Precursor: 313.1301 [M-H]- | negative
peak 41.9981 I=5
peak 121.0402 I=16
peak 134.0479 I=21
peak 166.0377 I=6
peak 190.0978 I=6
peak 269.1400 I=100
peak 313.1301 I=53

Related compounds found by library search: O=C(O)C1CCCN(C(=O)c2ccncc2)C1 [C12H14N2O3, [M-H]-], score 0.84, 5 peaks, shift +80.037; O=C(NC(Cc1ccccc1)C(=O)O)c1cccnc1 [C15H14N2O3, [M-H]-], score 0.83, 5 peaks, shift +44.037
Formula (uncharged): C16H18N4O3
Translate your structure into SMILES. Cn1cc(C2CC(C(=O)O)CN(C(=O)c3ccncc3)C2)cn1
MS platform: Orbitrap ID-X
Collision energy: NCE 20/30/60 merged
